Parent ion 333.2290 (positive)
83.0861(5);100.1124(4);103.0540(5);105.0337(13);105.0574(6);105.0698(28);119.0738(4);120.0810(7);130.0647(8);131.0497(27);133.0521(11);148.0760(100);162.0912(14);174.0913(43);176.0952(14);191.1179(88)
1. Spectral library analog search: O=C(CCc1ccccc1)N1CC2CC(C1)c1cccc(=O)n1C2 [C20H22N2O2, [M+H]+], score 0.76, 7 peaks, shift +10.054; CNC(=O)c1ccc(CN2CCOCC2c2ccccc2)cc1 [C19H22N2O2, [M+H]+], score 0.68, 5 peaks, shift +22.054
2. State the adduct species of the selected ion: [M+H]+
3. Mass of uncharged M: 332.2212
4. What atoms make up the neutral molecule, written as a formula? C18H28N4O2
5. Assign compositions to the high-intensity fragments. 191.1179 C11H15N2O+; 174.0913 C11H12NO+; 148.0760 C9H10NO+; 131.0497 C9H7O+; 105.0698 C8H9+
6. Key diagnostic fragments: 105.0337 = benzoyl
7. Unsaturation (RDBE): 7
8. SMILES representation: CC(N)c1ccc(C(=O)NCCNC(=O)NC2CCCCC2)cc1
9. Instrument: Bruker timsTOF Pro 2
10. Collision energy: 40 eV
11. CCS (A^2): 195.1
